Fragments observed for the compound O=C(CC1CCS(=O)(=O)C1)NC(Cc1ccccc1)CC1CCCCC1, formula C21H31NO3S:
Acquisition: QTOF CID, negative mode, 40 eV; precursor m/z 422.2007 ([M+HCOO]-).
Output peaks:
91.055[100]
312.233[73]
64.971[61]
63.962[50]
220.169[26]
377.198[17]
376.199[11]
376.204[5]
